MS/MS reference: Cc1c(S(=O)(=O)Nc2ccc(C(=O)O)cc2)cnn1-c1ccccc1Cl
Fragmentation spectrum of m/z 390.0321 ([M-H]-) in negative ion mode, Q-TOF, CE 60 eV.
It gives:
DOMINANT [>30%]	91.043 [C6H5N-], 92.051 [C6H6N-], 135.031, 149.005, 150.012, 189.023 [C10H6ClN2-]
INTERMEDIATE [5-30%]	90.036 [C6H4N-], 102.034 [C7H4N-], 116.051, 120.045 [C7H6NO-], 128.037, 141.046 [C9H5N2-], 153.047 [C10H5N2-], 155.062 [C10H7N2-], 191.039, 204.068, 204.071, 204.074, 205.073, 205.078
Ion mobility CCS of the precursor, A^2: 190.0
